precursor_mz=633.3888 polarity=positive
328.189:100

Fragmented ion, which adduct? [2M+Na]+
Neutral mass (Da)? 305.1991
Candidate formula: C18H27NO3
Assigned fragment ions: 328.189 C18H27NNaO3+
Which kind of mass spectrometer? Bruker timsTOF Pro 2
Collision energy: stepped 20/40/60 eV
CCS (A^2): 274.2
